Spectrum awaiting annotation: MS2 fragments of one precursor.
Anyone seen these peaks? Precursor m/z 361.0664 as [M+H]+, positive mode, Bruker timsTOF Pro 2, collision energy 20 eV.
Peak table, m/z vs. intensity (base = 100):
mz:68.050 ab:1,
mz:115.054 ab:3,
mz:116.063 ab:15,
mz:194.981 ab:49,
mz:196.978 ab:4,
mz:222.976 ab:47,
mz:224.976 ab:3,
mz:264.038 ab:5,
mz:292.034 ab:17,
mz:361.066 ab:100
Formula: C16H17BrN4O
Smiles: C1(C(=O)N2CCC(n3cncn3)C2)(c2ccc(Br)cc2)CC1
